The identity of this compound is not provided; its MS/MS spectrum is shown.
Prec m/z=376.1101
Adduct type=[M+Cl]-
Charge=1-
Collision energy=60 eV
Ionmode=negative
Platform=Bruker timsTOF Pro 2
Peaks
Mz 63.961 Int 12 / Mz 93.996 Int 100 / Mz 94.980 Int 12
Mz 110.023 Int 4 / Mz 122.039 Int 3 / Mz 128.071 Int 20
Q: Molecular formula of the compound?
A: C15H23N3O4S
Q: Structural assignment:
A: CS(=O)(=O)NCc1ccc(C(=O)NC2CC2C2CCNCC2)o1
Q: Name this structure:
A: 5-(methanesulfonamidomethyl)-N-[(1R,2S)-2-(piperidin-4-yl)cyclopropyl]furan-2-carboxamide
